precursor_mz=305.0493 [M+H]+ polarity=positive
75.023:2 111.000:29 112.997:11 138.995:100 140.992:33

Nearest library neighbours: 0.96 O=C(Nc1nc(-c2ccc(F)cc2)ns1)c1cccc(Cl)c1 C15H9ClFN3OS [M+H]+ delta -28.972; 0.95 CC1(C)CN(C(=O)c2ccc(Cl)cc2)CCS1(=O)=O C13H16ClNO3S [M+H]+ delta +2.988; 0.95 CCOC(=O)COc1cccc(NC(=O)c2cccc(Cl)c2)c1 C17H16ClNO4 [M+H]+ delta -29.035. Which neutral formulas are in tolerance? C16H14ClO2P (+0.1 ppm), C15H10ClFN2O2 (+1.8 ppm), C10H11Cl2FN6 (+4.6 ppm), C8H12F4N4S2 (-6.3 ppm); 70 CHNOPSFCl formulas within 10 ppm. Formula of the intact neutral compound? C15H10ClFN2O2. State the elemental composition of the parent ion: C15H11ClFN2O2+. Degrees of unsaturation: 11. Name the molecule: 4-(4-chlorobenzoyl)-8-fluoro-1,2,3,4-tetrahydroquinoxalin-2-one. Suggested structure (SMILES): O=C1CN(C(=O)c2ccc(Cl)cc2)c2cccc(F)c2N1. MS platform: Bruker timsTOF Pro 2. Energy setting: 40 eV. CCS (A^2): 165.2.
